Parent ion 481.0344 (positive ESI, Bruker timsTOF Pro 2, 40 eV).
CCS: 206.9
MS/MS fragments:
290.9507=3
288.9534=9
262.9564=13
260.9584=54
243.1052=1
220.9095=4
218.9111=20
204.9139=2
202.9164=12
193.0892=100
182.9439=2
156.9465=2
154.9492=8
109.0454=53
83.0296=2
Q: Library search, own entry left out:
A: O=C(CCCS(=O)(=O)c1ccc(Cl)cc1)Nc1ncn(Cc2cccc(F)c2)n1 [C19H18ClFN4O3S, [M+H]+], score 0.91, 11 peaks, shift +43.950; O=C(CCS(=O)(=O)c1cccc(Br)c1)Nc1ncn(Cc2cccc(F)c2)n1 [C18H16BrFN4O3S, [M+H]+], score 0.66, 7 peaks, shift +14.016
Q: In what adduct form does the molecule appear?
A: [M+H]+
Q: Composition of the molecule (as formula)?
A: C19H18BrFN4O3S
Q: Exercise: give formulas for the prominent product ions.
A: 288.9534 C10H10BrO3S+, 260.9584 C9H10BrO2S+, 218.9111 C6H4BrO2S+, 202.9164 C6H4BrOS+, 109.0454 C7H6F+
Q: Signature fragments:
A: 109.0454 = fluorobenzyl
Q: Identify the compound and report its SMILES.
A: O=C(CCCS(=O)(=O)c1cccc(Br)c1)Nc1ncn(Cc2cccc(F)c2)n1
